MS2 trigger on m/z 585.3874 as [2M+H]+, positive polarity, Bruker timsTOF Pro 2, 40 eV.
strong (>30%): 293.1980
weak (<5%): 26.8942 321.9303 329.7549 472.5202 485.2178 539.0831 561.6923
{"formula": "C15H24N4O2"}
